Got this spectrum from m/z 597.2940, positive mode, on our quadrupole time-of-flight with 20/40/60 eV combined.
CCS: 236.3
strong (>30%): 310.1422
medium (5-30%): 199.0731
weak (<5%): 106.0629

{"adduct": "[2M+Na]+", "formula": "C17H21NO3", "groups": "carboxylic acid, amide, benzene ring", "smiles": "O=C(Cc1cccc(C2CC2)c1)NC1(C(=O)O)CCCC1"}
